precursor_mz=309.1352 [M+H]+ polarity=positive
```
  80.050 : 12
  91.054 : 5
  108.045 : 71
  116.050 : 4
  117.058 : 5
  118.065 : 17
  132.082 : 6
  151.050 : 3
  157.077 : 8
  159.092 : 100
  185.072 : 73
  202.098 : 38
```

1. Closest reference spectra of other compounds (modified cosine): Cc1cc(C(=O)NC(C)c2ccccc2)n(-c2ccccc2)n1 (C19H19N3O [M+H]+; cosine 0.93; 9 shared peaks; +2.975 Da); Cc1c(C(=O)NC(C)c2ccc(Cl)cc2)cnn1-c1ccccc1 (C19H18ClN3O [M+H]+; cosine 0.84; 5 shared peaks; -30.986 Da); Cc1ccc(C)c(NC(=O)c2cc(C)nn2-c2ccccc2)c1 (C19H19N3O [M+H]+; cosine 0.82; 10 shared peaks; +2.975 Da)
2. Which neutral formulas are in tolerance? C12H19F3N4S (-1.1 ppm), C17H16N4O2 (+1.9 ppm), C9H21ClN8S (-6.2 ppm), C11H21ClN4O4 (+9.1 ppm), C8H19F3N4O5 (-9.2 ppm); 37 CHNOPSFCl formulas within 10 ppm
3. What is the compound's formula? C17H16N4O2
4. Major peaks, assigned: 202.098 C11H12N3O+; 185.072 C11H9N2O+; 159.092 C10H11N2+; 108.045 C6H6NO+; 80.050 C5H6N+
5. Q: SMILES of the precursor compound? Cc1cc(C(=O)NCc2ccc(O)nc2)nn1-c1ccccc1
6. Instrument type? Bruker timsTOF Pro 2
7. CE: 40 eV
8. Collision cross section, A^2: 174.5
